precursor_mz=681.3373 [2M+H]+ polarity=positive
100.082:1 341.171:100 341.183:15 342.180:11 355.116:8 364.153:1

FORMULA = C17H20N6O2
FRAGMENTS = 341.171 C17H21N6O2+
INSTRUMENT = Bruker timsTOF Pro 2
COLLISION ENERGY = 20 eV
CCS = 259.4
